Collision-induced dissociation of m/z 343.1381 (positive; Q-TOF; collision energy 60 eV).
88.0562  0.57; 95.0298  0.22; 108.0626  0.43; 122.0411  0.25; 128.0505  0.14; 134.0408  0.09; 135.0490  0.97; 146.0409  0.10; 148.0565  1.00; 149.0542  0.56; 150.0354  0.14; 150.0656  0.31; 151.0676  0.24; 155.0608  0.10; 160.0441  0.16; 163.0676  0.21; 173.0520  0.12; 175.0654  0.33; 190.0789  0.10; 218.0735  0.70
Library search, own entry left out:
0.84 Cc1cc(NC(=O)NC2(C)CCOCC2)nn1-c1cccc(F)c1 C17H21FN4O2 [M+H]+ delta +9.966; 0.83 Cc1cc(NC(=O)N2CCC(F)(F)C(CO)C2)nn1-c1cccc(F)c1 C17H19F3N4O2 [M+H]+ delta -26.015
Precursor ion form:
[M+H]+
So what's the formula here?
C15H17F3N4O2
Which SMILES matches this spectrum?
Cc1cc(NC(=O)N(CCO)CC(F)F)nn1-c1cccc(F)c1
Assigned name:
3-(2,2-difluoroethyl)-1-[1-(3-fluorophenyl)-5-methyl-1H-pyrazol-3-yl]-3-(2-hydroxyethyl)urea
